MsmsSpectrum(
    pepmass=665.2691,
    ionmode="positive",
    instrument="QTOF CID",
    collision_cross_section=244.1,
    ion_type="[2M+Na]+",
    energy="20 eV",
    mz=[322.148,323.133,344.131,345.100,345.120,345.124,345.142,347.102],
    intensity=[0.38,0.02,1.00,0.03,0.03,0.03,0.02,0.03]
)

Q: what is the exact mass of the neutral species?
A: 321.1401
Q: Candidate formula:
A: C15H17F2N5O
